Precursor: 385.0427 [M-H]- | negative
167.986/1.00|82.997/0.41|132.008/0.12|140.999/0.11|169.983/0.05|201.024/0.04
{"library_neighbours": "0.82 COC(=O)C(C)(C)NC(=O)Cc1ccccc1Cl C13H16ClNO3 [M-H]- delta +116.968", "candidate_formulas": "C19H15ClN2O3S (+2.0 ppm), C16H22Cl2F2S2 (-2.1 ppm), C23H12FO3P (-2.2 ppm), C14H7FN8O5 (-6.1 ppm), C16H11ClN6O4 (-7.9 ppm); 220 CHNOPSFCl formulas within 10 ppm", "formula": "C19H15ClN2O3S", "fragments": "167.986 C7H3ClNO2-, 132.008 C7H2NO2-, 82.997 C4H3S-", "smiles": "COc1ccc(Cl)cc1NC(=O)c1ccc(NC(=O)c2cccs2)cc1", "instrument": "Bruker timsTOF Pro 2", "collision_energy": "60 eV", "ccs": "199.2"}
